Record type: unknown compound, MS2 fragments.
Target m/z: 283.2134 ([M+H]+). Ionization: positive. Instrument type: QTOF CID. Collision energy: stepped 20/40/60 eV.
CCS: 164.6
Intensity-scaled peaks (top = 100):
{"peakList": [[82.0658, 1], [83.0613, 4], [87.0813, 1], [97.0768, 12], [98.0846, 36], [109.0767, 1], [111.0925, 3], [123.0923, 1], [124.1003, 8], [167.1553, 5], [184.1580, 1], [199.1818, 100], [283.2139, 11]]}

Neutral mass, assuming [M+H]+: 283.2134 - 1.0073 = 282.2061 Da.
10 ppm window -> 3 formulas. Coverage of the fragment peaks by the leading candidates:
C14H26N4O2 +1.9 ppm, 100%
C11H27FN4O3 -2.1 ppm, 1%
C9H27ClN8 +5.0 ppm, 0%
Taking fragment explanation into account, C14H26N4O2 ranks highest (+1.9 ppm; RDBE 4).
Assigned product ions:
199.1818 C11H23N2O+, loss of C3H4N2O
167.1553 C10H19N2+, loss of C4H8N2O2
124.1003 C7H12N2+, loss of C7H15N2O2
98.0846 C5H10N2+, loss of C9H17N2O2
97.0768 C5H9N2+, loss of C9H18N2O2
83.0613 C4H7N2+, loss of C10H20N2O2
Our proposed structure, COC(CN1CCN(C)C(c2nc(C)no2)C1)C(C)C, matches the formula C14H26N4O2.
